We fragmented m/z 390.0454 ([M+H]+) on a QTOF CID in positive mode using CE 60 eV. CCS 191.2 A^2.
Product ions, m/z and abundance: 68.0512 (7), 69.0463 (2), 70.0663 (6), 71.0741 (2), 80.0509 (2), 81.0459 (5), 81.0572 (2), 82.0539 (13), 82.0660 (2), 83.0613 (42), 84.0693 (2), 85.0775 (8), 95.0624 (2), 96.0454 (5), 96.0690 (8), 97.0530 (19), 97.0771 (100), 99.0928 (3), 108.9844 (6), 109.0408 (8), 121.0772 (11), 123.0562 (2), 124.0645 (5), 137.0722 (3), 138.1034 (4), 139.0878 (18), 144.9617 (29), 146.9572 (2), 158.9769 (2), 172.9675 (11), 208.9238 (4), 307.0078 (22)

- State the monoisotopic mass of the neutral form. 389.0368
- PRECURSOR_FORMULA: C15H18Cl2N3O3S+
- What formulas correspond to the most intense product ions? 307.0078 C11H13Cl2N2O2S+; 139.0878 C7H11N2O+; 97.0771 C5H9N2+; 97.0530 C5H7NO+; 96.0690 C5H8N2+; 85.0775 C4H9N2+; 83.0613 C4H7N2+; 82.0539 C4H6N2+
- What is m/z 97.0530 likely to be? C5H7NO+
- Loss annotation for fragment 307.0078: C4H5NO
- Which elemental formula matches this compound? C15H17Cl2N3O3S
- Sum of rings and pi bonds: 8
- What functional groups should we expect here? tertiary amine, sulfonamide, benzene ring, piperazine, aryl chloride
- In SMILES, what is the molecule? Cc1cc(CN2CCN(S(=O)(=O)c3ccc(Cl)c(Cl)c3)CC2)no1
